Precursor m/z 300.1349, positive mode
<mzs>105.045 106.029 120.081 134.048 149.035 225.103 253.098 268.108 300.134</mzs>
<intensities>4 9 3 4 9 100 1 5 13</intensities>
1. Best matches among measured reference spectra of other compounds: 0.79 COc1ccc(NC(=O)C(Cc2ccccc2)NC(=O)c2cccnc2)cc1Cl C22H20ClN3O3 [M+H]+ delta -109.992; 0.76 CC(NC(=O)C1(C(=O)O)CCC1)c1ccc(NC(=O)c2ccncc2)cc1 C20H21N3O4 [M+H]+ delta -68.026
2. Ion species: [M+H]+
3. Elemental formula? C16H17N3O3
4. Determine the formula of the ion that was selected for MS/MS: C16H18N3O3+
5. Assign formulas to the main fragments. 268.108 C15H14N3O2+, 225.103 C14H13N2O+, 106.029 C6H4NO+
6. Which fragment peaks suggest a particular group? 120.081 = phenylalanine immonium
7. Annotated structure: CONC(=O)C(Cc1ccccc1)NC(=O)c1cccnc1
8. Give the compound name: N-methoxy-3-phenyl-2-[(pyridin-3-yl)formamido]propanamide
9. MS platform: Bruker timsTOF Pro 2
10. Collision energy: 20 eV
11. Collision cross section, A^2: 174.0
